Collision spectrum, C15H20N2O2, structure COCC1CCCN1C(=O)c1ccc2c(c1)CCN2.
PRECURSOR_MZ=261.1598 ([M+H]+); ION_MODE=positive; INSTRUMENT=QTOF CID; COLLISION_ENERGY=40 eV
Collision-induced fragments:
-----
91.0551,"4"
117.0583,"6"
118.0662,"37"
146.0608,"100"
229.1341,"2"
-----
